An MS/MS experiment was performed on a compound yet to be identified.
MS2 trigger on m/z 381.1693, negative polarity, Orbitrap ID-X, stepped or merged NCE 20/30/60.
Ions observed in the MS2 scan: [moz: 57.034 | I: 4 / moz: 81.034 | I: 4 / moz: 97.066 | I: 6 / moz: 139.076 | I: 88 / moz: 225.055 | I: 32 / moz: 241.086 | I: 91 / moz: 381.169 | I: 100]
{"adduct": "[M-H]-", "formula": "C23H26O5", "smiles": "CC1(C)CC(=O)C2=C(C1)OC1=C(C(=O)CC(C)(C)C1)C2c1ccc(O)cc1O"}
